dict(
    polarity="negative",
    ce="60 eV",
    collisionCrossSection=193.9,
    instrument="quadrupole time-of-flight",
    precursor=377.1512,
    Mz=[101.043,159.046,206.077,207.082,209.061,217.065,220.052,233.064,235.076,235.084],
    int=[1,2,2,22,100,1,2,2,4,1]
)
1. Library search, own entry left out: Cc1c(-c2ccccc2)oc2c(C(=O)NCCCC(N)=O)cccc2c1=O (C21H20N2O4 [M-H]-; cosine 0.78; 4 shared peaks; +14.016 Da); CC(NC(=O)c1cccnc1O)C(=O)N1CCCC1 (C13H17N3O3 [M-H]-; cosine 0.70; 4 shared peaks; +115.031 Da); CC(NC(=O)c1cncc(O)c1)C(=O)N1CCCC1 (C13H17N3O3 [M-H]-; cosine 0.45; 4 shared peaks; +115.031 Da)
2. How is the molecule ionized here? [M-H]-
3. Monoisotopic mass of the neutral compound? 378.1580
4. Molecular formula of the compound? C22H22N2O4
5. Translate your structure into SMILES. o1c(-c2ccccc2)c(C)c(=O)c2cccc(C(=O)NCC(C)(C)C(N)=O)c12
